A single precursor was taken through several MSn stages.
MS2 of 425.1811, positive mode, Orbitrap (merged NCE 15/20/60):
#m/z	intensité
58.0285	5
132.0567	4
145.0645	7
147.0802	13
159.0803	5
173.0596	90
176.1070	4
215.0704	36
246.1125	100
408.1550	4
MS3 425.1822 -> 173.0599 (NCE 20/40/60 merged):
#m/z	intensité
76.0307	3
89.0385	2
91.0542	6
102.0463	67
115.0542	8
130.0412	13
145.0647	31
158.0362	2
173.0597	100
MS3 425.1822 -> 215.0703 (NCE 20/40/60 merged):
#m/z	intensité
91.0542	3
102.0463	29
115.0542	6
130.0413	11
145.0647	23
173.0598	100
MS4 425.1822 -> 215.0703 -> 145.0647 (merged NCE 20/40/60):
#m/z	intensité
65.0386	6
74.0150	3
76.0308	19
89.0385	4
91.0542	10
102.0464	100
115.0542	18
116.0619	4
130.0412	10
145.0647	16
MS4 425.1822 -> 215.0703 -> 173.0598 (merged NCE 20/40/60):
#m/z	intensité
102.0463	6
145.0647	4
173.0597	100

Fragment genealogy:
C22H25N4O5+ -(C11H16N4O3)-> C11H9O2+
C22H25N4O5+ -(C9H14N4O2)-> C13H11O3+ -(C3H2O2)-> C10H9O+
C22H25N4O5+ -(C9H14N4O2)-> C13H11O3+ -(C2H2O)-> C11H9O2+
Q: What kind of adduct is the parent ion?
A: [M+H]+
Q: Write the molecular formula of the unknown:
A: C22H24N4O5
Q: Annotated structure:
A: COc1ccc(C2C(C(=O)Nc3cccc(C(=O)NC(N)=O)c3)CCC(=O)N2C)cc1
